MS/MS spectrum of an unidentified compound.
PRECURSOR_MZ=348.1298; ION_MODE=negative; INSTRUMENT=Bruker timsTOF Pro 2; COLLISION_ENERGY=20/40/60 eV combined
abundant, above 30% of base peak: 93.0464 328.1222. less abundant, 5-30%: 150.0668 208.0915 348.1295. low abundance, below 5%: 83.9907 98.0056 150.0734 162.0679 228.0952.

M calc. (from [M-H]-): 348.1298 + 1.0073 = 349.1371 Da
At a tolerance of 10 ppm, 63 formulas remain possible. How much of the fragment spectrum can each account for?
C16H20FN5OS -0.5 ppm, 100%
C15H22ClF2N3O2 +0.6 ppm, 100%
C14H22F2N3O3P +1.1 ppm, 100%
C13H18F3N5O3 +2.6 ppm, 100%
C16H17F2N5O2 +5.9 ppm, 100%
Same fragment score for C16H20FN5OS and C13H18F3N5O3; reported formula C16H20FN5OS (error -0.5 ppm, RDBE 9).
Proposed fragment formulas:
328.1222 C16H18N5OS-, loss of hydrogen fluoride (FH)
208.0915 C10H14N3S-, loss of C6H5FN2O
162.0679 C8H8N3O-, loss of C8H11FN2S
150.0668 C7H8N3O-, loss of C9H11FN2S
The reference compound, CN(CC1CC(F)CN1Cc1nccs1)C(=O)Nc1cccnc1, has the formula C16H20FN5OS.
